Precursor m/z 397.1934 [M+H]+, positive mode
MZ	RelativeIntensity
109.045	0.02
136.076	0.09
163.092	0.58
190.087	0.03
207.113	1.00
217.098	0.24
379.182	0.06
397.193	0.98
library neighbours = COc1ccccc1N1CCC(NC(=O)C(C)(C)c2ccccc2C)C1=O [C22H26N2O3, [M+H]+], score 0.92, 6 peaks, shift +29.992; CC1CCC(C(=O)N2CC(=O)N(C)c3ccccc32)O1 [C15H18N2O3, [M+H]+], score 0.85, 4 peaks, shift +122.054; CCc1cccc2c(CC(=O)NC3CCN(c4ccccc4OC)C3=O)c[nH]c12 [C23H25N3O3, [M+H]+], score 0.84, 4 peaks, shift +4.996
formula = C23H25FN2O3
rdbe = 12
smiles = COc1ccccc1N1CCC(NC(=O)C2(c3ccc(F)cc3)CCCC2)C1=O
instrument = Bruker timsTOF Pro 2
collision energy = 20 eV
ccs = 197.4
